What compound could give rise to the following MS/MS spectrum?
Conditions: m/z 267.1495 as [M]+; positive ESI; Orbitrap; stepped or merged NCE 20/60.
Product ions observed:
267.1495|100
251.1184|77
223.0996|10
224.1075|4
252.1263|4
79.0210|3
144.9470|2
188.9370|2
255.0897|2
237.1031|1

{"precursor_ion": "C17H19N2O+", "fragments": "252.1263 C16H16N2O+; 251.1184 C16H15N2O+; 224.1075 C15H14NO+; 223.0996 C15H13NO+", "neutral_losses": "CH3 (a methyl radical) to 252.1263", "formula": "C17H19N2O+", "class": "Organoheterocyclic compounds > Benzopyrans > 1-benzopyrans", "groups": "aniline nitrogen, benzene ring", "smiles": "c12ccc(N(C)C)cc1oc1cc(=[N+](C)C)ccc-1c2", "name": "3,6-bis(dimethylamino)xanthylium"}
